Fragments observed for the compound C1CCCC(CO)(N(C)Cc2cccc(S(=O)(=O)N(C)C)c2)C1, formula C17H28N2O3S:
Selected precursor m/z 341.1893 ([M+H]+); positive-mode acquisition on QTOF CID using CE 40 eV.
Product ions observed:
- Big peaks: 91.0545 [C7H7+], 95.0858 [C7H11+], 155.0165 [C7H7O2S+], 198.0587 [C9H12NO2S+]
- Mid-size peaks: 120.0815 [C8H10N+], 150.0918, 157.0128, 229.1011 [C10H17N2O2S+]
